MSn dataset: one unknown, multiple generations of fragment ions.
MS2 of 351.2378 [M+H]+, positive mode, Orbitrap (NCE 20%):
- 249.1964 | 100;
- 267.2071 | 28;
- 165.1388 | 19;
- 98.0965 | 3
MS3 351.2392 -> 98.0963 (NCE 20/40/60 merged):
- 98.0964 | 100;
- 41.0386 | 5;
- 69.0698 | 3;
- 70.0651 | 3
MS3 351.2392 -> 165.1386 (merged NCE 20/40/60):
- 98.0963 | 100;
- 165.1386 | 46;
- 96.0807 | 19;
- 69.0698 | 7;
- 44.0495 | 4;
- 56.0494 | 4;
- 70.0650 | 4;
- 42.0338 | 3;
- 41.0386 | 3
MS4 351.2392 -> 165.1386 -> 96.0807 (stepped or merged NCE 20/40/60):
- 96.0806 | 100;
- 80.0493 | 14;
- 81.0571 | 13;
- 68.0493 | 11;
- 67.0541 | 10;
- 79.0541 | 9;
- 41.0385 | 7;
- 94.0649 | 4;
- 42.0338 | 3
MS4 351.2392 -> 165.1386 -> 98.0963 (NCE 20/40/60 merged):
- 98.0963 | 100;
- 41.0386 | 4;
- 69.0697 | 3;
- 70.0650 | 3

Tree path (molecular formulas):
C18H31N4O3+ -(C12H19N3O3)-> C6H12N+
C18H31N4O3+ -(C8H14N2O3)-> C10H17N2+ -(C4H7N)-> C6H10N+
C18H31N4O3+ -(C8H14N2O3)-> C10H17N2+ -(C4H5N)-> C6H12N+
- Molecular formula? C18H30N4O3
- Structure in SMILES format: Cc1noc(C2CC(O)CN2CC2CCN(C(=O)CC(C)C)CC2)n1
